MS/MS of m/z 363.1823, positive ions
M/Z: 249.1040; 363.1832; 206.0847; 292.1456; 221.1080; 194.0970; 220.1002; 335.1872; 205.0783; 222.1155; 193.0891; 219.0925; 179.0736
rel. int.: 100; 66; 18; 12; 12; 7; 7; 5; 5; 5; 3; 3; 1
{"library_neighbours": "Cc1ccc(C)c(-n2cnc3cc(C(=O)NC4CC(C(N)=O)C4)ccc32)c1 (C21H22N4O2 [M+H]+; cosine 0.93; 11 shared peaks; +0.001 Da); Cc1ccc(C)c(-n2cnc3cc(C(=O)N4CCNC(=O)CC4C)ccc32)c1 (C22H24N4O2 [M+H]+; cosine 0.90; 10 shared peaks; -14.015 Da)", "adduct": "[M+H]+", "candidate_formulas": "C15H28Cl2N6 (-0.6 ppm), C21H22N4O2 (+2.1 ppm), C17H27FO7 (+2.6 ppm), C19H32Cl2O2 (-8.0 ppm); 67 CHNOPSFCl formulas within 10 ppm", "formula": "C21H22N4O2", "precursor_ion": "C21H23N4O2+", "fragments": "335.1872 C20H23N4O+; 292.1456 C18H18N3O+; 249.1040 C16H13N2O+; 222.1155 C15H14N2+; 221.1080 C15H13N2+; 220.1002 C15H12N2+; 206.0847 C14H10N2+; 205.0783 C14H9N2+", "smiles": "Cc1ccc(C)c(-n2cnc3cc(C(=O)N4CCNC(=O)C4C)ccc32)c1", "instrument": "Bruker timsTOF Pro 2", "collision_energy": "20/40/60 eV combined", "ccs": "197.8"}
